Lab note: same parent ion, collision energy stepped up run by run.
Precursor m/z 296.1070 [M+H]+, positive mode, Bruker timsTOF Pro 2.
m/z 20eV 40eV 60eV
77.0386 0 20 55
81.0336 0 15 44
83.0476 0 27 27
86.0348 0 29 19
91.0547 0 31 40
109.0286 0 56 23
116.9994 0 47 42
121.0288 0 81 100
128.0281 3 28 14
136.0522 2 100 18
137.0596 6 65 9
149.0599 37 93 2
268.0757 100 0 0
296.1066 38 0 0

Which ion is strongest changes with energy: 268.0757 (C11H14N3O3S+) at the low end, 121.0288 (C7H5O2+) at the high end.
fragments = 268.0757 C11H14N3O3S+; 149.0599 C9H9O2+; 137.0596 C8H9O2+; 128.0281 C4H6N3S+; 121.0288 C7H5O2+; 109.0286 C6H5O2+; 91.0547 C7H7+; 83.0476 C5H7O+
formula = C13H17N3O3S
name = 4-[2-(2-ethoxyphenoxy)ethyl]-3-methanesulfinyl-4H-1,2,4-triazole
smiles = CCOc1ccccc1OCCn1cnnc1S(C)=O
